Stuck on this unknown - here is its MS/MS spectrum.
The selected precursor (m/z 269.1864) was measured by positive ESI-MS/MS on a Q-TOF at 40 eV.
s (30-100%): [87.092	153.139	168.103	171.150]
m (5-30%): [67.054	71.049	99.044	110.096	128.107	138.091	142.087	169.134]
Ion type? [M+H]+. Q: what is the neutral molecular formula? C14H24N2O3. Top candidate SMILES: O=C(C1CCOC1)N1CCN(C2CCCC2O)CC1.
